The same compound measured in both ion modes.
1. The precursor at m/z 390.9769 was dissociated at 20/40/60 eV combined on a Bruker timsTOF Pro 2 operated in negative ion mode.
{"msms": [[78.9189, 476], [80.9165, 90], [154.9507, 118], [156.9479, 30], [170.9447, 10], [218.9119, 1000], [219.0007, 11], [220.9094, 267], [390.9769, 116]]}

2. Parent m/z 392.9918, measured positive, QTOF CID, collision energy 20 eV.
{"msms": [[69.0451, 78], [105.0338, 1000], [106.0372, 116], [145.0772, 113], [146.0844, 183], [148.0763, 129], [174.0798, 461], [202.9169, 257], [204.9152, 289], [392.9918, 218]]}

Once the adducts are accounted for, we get 391.9842 from 390.9769 as [M-H]-, 391.9845 from 392.9918 as [M+H]+.
{"formula": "C16H13BrN2O3S", "fragments": "from the [M-H]- precursor, 218.9119 C6H4BrO2S-, 154.9507 C6H4Br-, 78.9189 Br-", "smiles": "N(c1c(C)noc1-c1ccccc1)S(=O)(=O)c1cccc(Br)c1", "name": "3-bromo-N-(3-methyl-5-phenyl-1,2-oxazol-4-yl)benzene-1-sulfonamide"}
